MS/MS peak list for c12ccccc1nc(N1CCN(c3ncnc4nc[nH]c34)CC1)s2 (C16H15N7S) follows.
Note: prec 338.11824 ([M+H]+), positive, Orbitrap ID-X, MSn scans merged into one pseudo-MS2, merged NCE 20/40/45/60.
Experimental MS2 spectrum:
strong (>30%): 162.07740 [C7H8N5+] 177.04813 [C9H9N2S+] 338.11851 [C16H16N7S+]
medium (5-30%): 44.04947 [C2H6N+] 119.03513 [C5H3N4+] 135.06643 188.09307 [C9H10N5+] 203.06376 [C11H11N2S+]
